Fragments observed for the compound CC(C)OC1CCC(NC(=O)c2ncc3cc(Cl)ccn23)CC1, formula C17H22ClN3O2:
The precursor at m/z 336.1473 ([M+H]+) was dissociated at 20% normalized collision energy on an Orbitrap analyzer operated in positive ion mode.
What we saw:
tall, > 30 %: 81.0698 [C6H9+]; 196.0271 [C8H7ClN3O+]; 276.0897 [C14H15ClN3O+] | medium, 5–30 %: 197.0111; 336.1469 [C17H23ClN3O2+]
